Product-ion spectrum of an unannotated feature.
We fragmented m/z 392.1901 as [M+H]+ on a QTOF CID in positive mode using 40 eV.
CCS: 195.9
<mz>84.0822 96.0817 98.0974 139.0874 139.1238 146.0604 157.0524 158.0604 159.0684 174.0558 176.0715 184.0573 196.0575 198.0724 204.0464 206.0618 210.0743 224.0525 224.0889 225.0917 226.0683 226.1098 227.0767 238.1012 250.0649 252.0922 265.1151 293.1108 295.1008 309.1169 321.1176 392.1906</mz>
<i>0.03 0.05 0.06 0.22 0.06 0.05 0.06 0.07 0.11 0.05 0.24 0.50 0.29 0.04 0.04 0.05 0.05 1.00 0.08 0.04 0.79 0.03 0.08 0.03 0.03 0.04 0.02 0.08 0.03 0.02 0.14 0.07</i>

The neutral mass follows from [M+H]+ as 392.1901 - 1.0073 = 391.1828 Da.
Taking C19H23F2N5O2 from the 80 candidates at 10 ppm (+2.2 ppm error, RDBE 10).
My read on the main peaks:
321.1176 C15H15F2N4O2+, loss of C4H9N
295.1008 C13H13F2N4O2+, loss of C6H11N
139.1238 C8H15N2+, loss of C11H9F2N3O2
98.0974 C6H12N+, loss of C13H12F2N4O2
96.0817 C6H10N+, loss of C13H14F2N4O2
Confirmed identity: 1-cyclopropyl-4-{1-[4-(difluoromethoxy)phenyl]-5-methyl-1H-1,2,3-triazole-4-carbonyl}-1,4-diazepane, C19H23F2N5O2, Cc1c(C(=O)N2CCCN(C3CC3)CC2)nnn1-c1ccc(OC(F)F)cc1
